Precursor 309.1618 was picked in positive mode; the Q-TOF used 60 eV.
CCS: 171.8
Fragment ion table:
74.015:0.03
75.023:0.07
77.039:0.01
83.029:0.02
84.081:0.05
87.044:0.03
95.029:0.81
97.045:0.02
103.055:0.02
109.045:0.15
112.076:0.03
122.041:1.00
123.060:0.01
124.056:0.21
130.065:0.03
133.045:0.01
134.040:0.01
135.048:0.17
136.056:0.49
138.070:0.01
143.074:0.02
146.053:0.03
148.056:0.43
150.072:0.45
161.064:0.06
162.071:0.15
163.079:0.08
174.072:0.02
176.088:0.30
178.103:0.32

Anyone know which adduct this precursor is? [M+H]+
Composition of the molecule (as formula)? C16H21FN2O3
Tentative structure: c1(N2CCCC(NC(=O)C3COCCO3)C2)cccc(F)c1
